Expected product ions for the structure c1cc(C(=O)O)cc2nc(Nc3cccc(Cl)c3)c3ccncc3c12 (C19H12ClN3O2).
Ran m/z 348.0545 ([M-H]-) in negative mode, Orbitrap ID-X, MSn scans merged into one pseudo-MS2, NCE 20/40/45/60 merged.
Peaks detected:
- Intense (30-100%): 348.0530
- Moderate (5-30%): 268.0871; 277.0528; 304.0636
- Faint (0-5%): 267.0792
